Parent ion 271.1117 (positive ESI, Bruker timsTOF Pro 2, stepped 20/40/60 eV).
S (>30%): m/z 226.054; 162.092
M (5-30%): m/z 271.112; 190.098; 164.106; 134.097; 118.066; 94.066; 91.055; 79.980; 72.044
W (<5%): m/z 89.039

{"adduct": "[M+H]+", "candidate_formulas": "C10H12F2N6O (+1.3 ppm), C12H18N2O3S (+2.3 ppm), C9H17ClF2N4O (-5.4 ppm); 27 CHNOPSFCl formulas within 10 ppm", "formula": "C12H18N2O3S", "diagnostic_ions": "91.055 = benzyl/tropylium", "smiles": "CCNS(=O)(=O)c1ccc(CC(=O)N(C)C)cc1"}
